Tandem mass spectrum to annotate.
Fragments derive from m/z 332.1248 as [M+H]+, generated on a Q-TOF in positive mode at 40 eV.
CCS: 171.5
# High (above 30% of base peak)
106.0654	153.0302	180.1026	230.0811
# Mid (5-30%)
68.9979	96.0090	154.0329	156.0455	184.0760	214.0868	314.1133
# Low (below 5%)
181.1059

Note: [M+H]+ assumed; M = 332.1248 - 1.0073 = 331.1175 Da.
The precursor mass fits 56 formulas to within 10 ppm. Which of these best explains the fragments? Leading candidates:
C16H17N3O5 +2.1 ppm, 98%
C11H18ClN7O3 +4.7 ppm, 96%
C10H18N7O4P +5.2 ppm, 96%
Parsimony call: C16H17N3O5 (+2.1 ppm, RDBE 10) beats C11H18ClN7O3, which covers the fragments equally but needs more heteroatom kinds.
MS2 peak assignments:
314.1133 C16H16N3O4+, loss of water (H2O)
180.1026 C10H14NO2+, loss of C6H4N2O3
153.0302 C6H5N2O3+, loss of C10H13NO2
106.0654 C7H8N+, loss of C9H10N2O5
96.0090 C4H2NO2+, loss of C12H16N2O3
Here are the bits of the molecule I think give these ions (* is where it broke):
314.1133 *C(=O)C(C)Cc1ccc(NC(=O)c2c[nH]c(=O)n(C)c2=O)cc1
180.1026 *Nc1ccc(CC(C)C(=O)O)cc1
153.0302 *C(=O)c1c[nH]c(=O)n(C)c1=O
106.0654 *Cc1ccc(N*)cc1
Top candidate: 2-methyl-3-[4-(3-methyl-2,4-dioxo-1,2,3,4-tetrahydropyrimidine-5-amido)phenyl]propanoic acid, C16H17N3O5, SMILES CC(Cc1ccc(NC(=O)c2c[nH]c(=O)n(C)c2=O)cc1)C(=O)O
